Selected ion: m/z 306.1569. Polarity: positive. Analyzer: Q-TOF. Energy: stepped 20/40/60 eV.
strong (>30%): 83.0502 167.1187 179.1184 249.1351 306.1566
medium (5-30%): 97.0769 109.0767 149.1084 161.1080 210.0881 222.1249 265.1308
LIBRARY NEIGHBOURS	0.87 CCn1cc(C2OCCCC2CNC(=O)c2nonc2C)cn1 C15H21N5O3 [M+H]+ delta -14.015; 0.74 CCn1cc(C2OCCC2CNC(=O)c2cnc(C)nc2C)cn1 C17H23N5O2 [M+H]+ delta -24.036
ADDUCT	[M+H]+
FORMULA	C14H19N5O3
FRAGMENTS	179.1184 C10H15N2O+; 167.1187 C9H15N2O+; 109.0767 C6H9N2+; 97.0769 C5H9N2+; 83.0502 C5H7O+
GROUPS	amide; pyrazole
SMILES	CCn1cc(C2OCCC2CNC(=O)c2nonc2C)cn1
